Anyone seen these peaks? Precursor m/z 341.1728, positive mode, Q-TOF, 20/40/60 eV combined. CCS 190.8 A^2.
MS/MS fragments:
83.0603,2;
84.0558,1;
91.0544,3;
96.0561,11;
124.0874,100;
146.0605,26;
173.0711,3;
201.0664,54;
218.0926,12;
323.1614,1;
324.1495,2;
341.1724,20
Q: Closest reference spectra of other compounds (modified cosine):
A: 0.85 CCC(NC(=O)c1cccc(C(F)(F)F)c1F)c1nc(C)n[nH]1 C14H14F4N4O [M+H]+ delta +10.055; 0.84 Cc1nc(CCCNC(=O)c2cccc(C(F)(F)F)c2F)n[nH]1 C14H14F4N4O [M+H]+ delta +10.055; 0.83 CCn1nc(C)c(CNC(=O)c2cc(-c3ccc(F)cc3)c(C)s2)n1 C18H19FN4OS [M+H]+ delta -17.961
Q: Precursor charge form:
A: [M+H]+
Q: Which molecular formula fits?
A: C17H20N6O2
Q: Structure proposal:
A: CCC(NC(=O)c1cc(-c2ccc(OC)cc2)n[nH]1)c1nc(C)n[nH]1
Q: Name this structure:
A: 3-(4-methoxyphenyl)-N-[1-(3-methyl-1H-1,2,4-triazol-5-yl)propyl]-1H-pyrazole-5-carboxamide
